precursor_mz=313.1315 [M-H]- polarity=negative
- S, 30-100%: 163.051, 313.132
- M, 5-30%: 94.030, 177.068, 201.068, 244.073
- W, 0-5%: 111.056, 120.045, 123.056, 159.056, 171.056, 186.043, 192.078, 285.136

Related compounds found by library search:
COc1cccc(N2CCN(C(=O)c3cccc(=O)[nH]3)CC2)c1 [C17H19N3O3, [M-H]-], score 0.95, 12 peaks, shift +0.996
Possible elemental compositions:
C16H18N4O3 (+2.8 ppm), C16H26O2S2 (+4.3 ppm), C14H15FN8 (-5.1 ppm), C11H24F2N4S2 (-7.2 ppm), C9H15FN10O2 (+7.7 ppm); 41 CHNOPSFCl formulas within 10 ppm
What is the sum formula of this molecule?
C16H18N4O3
Which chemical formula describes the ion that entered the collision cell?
C16H17N4O3-
Annotated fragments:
201.068 C11H9N2O2-; 177.068 C9H9N2O2-; 163.051 C8H7N2O2-; 159.056 C9H7N2O-; 94.030 C5H4NO-
Q: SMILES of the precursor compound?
COc1cncc(N2CCN(C(=O)c3cccc(=O)[nH]3)CC2)c1
MS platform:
Bruker timsTOF Pro 2
Which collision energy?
20 eV
Collision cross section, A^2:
173.2
